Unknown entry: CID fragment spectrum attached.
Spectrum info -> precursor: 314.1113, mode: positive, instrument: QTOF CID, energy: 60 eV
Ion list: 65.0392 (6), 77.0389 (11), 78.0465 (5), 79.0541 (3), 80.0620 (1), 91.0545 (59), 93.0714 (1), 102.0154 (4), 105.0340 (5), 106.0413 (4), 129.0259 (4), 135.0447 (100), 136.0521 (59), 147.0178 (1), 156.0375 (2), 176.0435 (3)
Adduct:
[M+H]+
Deduce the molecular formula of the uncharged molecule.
C14H14F3N3O2
Groups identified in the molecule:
methoxy; aniline nitrogen; benzene ring; pyrimidine; trifluoromethyl
Putative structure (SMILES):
COc1cccc(CNc2nccc(C(F)(F)F)n2)c1OC
